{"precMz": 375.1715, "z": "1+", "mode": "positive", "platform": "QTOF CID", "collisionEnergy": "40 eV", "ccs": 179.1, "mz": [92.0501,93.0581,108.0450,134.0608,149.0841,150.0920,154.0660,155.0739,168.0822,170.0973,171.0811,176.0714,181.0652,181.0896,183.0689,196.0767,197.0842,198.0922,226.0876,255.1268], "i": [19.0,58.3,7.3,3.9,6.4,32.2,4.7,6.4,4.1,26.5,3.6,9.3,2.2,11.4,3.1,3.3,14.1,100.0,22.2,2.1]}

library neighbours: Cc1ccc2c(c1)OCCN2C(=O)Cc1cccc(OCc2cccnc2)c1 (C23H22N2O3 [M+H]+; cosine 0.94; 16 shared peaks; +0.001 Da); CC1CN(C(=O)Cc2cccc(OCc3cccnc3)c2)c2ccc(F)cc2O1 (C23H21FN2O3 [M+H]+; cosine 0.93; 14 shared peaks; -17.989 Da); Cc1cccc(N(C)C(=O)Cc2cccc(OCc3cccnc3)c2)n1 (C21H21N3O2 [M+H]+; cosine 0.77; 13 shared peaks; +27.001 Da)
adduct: [M+H]+
candidate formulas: C17H27ClF4O2 (+1.7 ppm), C23H22N2O3 (+3.2 ppm), C20H23F5O (-7.2 ppm), C15H29F2O6P (-7.4 ppm), C16H33ClFO2PS (+8.2 ppm); 89 CHNOPSFCl formulas within 10 ppm
formula: C23H22N2O3
precursor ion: C23H23N2O3+
rdbe: 14
smiles: O1CC(C)N(C(=O)Cc2cccc(OCc3cccnc3)c2)c2ccccc21
name: 1-(3-methyl-3,4-dihydro-2H-1,4-benzoxazin-4-yl)-2-{3-[(pyridin-3-yl)methoxy]phenyl}ethan-1-one
